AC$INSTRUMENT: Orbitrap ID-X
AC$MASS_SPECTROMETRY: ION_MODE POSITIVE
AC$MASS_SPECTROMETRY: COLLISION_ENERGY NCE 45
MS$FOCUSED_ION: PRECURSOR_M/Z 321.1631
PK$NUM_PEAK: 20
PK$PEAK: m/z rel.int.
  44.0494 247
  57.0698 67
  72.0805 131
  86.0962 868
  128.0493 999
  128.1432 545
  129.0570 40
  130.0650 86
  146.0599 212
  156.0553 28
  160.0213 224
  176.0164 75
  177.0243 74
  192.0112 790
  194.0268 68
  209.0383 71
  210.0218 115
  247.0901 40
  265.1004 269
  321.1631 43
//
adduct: [M+H]+
fragments: 265.1004 C13H17N2O2S+; 192.0112 C9H6NO2S+; 128.1432 C8H18N+; 128.0493 C9H6N+; 86.0962 C5H12N+
neutral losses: C4H8 (butene) to 265.1004
diagnostic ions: 57.0698 = butyl cation
formula: C17H24N2O2S
rdbe: 7
groups: sulfonamide, benzene ring, pyridine
smiles: c1(S(=O)(=O)N(CCCC)CCCC)cccc2cccnc12
